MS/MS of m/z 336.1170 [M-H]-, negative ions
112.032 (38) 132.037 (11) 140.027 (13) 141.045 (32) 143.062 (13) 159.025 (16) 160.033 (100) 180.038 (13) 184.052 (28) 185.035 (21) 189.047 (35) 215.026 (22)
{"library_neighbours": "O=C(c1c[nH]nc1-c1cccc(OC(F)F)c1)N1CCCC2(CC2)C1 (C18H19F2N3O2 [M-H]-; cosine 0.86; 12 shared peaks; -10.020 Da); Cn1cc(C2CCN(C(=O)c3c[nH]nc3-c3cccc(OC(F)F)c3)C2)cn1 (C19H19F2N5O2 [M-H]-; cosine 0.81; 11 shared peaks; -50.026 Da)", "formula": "C16H17F2N3O3", "fragments": "189.047 C10H6FN2O-, 184.052 C10H6N3O-, 141.045 C9H5N2-", "smiles": "O=C(c1c[nH]nc1-c1cccc(OC(F)F)c1)N1CCC(O)CC1", "instrument": "Bruker timsTOF Pro 2", "collision_energy": "60 eV", "ccs": "176.1"}
